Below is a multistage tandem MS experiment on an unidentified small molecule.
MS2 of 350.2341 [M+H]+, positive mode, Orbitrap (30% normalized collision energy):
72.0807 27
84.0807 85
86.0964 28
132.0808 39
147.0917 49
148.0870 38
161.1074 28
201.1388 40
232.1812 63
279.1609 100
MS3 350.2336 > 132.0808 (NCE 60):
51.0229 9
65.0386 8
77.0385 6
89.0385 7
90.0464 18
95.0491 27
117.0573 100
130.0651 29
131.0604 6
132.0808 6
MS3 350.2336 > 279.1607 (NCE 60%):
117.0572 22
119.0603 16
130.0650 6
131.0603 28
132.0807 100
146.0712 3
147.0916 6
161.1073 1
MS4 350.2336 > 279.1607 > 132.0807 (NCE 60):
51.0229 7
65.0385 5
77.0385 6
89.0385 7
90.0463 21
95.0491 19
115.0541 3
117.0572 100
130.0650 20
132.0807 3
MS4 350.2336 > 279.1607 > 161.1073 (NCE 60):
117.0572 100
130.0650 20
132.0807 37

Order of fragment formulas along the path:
C21H28N5+ -(C12H18N4)-> C9H10N+
C21H28N5+ -(C4H9N)-> C17H19N4+ -(C8H9N3)-> C9H10N+
C21H28N5+ -(C4H9N)-> C17H19N4+ -(C7H6N2)-> C10H13N2+
FORMULA	C21H27N5
SMILES	C(CCCN)N(Cc1nc2ccccc2[nH]1)C1CCCc2cccnc21
